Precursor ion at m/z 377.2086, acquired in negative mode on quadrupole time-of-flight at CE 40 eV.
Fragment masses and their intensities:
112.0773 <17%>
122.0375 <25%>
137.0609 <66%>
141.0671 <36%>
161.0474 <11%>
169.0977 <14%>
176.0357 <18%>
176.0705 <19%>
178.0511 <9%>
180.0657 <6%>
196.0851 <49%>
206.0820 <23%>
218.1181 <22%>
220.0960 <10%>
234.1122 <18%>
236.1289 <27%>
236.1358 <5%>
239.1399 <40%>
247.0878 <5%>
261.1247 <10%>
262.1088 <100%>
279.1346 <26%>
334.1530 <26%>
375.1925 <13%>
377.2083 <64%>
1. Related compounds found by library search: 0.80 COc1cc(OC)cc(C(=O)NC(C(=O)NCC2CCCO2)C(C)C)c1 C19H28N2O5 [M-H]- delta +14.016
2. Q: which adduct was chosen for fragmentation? [M-H]-
3. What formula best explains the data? C20H30N2O5
4. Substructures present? amide, alcohol, methoxy, benzene ring
5. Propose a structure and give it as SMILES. COc1cc(OC)cc(C(=O)NC(C(=O)NC2CCCCC2O)C(C)C)c1
